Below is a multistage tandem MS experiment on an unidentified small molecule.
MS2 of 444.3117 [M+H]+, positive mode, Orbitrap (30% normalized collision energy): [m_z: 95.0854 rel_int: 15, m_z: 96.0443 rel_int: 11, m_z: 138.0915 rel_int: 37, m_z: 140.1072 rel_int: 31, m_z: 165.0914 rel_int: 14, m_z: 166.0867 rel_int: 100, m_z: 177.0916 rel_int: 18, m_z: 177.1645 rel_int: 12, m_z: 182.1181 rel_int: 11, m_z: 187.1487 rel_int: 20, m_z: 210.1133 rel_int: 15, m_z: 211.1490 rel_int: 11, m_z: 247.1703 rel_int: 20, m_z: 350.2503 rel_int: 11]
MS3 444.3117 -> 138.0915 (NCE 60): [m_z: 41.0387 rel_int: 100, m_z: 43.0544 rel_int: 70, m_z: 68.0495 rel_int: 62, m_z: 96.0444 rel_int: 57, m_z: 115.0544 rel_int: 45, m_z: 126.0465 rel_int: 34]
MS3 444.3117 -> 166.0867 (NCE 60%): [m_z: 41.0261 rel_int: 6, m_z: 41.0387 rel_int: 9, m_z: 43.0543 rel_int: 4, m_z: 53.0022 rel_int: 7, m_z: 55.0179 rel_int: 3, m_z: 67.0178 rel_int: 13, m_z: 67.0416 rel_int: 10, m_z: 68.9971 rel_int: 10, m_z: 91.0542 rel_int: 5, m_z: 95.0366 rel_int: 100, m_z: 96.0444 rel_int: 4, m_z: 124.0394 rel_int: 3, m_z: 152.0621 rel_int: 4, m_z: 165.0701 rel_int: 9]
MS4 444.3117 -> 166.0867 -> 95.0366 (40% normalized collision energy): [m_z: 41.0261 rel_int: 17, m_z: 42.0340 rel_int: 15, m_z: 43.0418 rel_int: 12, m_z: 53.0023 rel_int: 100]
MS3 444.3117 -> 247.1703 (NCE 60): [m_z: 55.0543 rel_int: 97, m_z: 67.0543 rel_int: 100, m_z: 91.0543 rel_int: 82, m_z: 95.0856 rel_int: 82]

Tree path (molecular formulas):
C27H42NO4+ -(C11H19NO2)-> C16H23O2+
Formula	C27H41NO4
Smiles	CC1=CC2C=C(C)C(C)C3C(CC(C)C)NC(=O)C23C(=O)CCC2OC(C)(C)OC2CC1
